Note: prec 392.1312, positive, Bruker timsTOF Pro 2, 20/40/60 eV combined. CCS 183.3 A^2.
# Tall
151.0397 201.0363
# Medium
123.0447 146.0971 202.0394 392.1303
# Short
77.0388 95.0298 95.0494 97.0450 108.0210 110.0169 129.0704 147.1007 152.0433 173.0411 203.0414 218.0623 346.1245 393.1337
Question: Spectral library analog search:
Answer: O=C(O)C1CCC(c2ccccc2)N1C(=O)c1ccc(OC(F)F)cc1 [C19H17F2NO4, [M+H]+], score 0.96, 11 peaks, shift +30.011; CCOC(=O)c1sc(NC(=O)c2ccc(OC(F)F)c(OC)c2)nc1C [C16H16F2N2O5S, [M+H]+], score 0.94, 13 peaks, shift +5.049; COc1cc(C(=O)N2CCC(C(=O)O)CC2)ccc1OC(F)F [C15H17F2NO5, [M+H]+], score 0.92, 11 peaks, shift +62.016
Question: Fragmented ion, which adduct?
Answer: [M+H]+
Question: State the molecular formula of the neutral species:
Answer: C20H19F2NO5
Question: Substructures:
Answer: carboxylic acid; amide; methoxy; benzene ring; pyrrolidine
Question: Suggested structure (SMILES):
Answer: COc1cc(C(=O)N2C(C(=O)O)CCC2c2ccccc2)ccc1OC(F)F
Question: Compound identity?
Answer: (5S)-1-[4-(difluoromethoxy)-3-methoxybenzoyl]-5-phenylpyrrolidine-2-carboxylic acid
